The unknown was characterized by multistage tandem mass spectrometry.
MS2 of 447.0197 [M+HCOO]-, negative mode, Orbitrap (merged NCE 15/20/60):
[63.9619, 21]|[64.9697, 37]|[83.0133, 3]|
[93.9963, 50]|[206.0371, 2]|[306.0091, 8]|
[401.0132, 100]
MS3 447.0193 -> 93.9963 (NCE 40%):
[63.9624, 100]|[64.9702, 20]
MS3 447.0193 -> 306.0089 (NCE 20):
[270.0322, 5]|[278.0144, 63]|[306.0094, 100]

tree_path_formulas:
C17H17Cl2N2O6S- -(C16H13Cl2NO4)-> CH4NO2S-
C17H17Cl2N2O6S- -(C2H7NO4S)-> C15H10Cl2NO2-
1. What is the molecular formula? C16H16Cl2N2O4S
2. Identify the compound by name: 4-(5,7-dichloro-1,2,3,4-tetrahydroisoquinoline-2-carbonyl)-N,5-dimethylfuran-2-sulfonamide
3. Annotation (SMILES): CNS(=O)(=O)c1cc(C(=O)N2CCc3c(Cl)cc(Cl)cc3C2)c(C)o1
